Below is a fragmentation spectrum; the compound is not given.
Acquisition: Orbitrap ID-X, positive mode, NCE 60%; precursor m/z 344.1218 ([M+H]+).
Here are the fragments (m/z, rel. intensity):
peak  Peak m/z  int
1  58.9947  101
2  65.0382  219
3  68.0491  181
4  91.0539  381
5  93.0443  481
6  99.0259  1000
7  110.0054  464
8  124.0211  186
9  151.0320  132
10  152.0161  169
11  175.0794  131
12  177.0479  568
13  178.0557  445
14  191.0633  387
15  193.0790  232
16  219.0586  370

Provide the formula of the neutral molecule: C18H18FN3OS
Which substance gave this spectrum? N-(3-FLUORO-4-METHYLPHENYL)-4-(PROPAN-2-YL)-2-(1H-PYRROL-1-YL)-1,3-THIAZOLE-5-CARBOXAMIDE
Best-matching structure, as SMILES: Cc1ccc(NC(=O)c2sc(-n3cccc3)nc2C(C)C)cc1F
